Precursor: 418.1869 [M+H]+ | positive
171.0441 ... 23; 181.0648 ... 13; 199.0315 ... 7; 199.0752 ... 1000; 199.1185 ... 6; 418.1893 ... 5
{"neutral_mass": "417.1801", "formula": "C23H23N5O3", "precursor_ion": "C23H24N5O3+", "fragments": "199.0752 C13H11O2+", "smiles": "CCOc1ccc2ccccc2c1C(=O)Nc1cc(C)nn1-c1nc(=O)cc(CC)[nH]1", "instrument": "Orbitrap ID-X", "collision_energy": "NCE 20"}
